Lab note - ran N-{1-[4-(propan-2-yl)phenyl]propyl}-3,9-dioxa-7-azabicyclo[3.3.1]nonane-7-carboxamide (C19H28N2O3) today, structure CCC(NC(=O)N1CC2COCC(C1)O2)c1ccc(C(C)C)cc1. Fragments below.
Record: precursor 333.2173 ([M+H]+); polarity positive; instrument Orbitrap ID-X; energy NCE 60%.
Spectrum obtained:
41.038 36 C3H5+
43.054 39 C3H7+
44.049 68 C2H6N+
70.065 42 C4H8N+
86.060 33 C4H8NO+
91.054 309 C7H7+
105.069 124 C8H9+
119.085 24 C9H11+
128.070 36 C6H10NO2+
130.086 999 C6H12NO2+
133.101 335 C10H13+
156.065 35 C7H10NO3+
